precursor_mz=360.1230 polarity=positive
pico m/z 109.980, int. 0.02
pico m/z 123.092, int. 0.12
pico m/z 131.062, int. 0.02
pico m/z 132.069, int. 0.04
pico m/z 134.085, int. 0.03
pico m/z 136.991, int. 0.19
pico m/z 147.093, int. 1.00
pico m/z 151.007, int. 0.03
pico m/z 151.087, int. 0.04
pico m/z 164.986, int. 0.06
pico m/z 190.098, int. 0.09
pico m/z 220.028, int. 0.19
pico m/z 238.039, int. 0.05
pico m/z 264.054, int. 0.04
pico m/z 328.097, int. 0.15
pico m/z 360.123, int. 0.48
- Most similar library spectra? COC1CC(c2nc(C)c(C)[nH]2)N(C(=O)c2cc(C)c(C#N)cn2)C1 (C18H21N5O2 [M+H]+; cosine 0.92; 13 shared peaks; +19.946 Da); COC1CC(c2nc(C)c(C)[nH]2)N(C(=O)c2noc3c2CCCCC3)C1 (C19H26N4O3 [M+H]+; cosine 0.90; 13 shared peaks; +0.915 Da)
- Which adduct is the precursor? [M+H]+
- Formula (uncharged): C17H18ClN5O2
- Which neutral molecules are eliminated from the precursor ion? CH4O (methanol) to 328.097
- How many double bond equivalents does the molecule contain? 11
- Output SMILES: COC1CC(c2nc(C)c(C)[nH]2)N(C(=O)c2ncc(C#N)cc2Cl)C1
- MS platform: Bruker timsTOF Pro 2
- Which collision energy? 20/40/60 eV combined
- Collision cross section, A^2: 187.7
